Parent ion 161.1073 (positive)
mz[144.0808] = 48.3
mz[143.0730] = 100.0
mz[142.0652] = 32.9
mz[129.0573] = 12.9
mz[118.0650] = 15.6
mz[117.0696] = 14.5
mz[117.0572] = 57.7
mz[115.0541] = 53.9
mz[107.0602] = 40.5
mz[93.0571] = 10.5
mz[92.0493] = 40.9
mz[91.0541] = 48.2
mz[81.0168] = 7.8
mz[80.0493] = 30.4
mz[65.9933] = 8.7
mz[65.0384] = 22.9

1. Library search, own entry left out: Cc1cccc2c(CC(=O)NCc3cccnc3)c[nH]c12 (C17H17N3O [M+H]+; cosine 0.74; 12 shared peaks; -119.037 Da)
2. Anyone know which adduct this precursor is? [M+H]+
3. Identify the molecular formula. C10H12N2
4. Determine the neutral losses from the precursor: H3N (ammonia) to 144.0808
5. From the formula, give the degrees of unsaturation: 6
6. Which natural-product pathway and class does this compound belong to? Alkaloids; Nicotinic acid alkaloids; Pyridine alkaloids
7. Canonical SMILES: C1=CCC(c2cccnc2)NC1
8. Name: Anatabine
9. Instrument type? Orbitrap ID-X
10. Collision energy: NCE 60
